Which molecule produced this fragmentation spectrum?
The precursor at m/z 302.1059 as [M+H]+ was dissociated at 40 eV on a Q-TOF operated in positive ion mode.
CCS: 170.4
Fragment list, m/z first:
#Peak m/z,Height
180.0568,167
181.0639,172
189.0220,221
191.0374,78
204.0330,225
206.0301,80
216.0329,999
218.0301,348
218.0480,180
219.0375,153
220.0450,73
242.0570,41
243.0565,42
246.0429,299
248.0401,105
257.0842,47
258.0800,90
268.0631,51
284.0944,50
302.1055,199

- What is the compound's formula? C16H16ClN3O
- Connectivity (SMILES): CC1(C)CN(c2c(C#N)cnc3c(Cl)cccc23)CC1O
